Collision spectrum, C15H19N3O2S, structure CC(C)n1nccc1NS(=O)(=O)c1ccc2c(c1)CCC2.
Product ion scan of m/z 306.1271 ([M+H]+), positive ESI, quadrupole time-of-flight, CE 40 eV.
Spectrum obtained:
strong (>30%): 198.103 117.070 [C9H9+] 171.093
medium (5-30%): 83.048 115.055 [C9H7+] 82.040 [C3H4N3+] 91.054 [C7H7+] 170.072
